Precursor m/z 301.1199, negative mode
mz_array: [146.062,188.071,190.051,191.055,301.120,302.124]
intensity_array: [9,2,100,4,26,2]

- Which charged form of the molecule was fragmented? [M-H]-
- Formula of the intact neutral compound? C16H18N2O4
- State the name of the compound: 3-{3-[3-(propan-2-yl)-1,2-oxazole-5-amido]phenyl}propanoic acid
- Putative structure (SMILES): CC(C)c1cc(C(=O)Nc2cccc(CCC(=O)O)c2)on1
- Which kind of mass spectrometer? Bruker timsTOF Pro 2
- Collision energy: 20 eV
- Collision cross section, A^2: 175.7
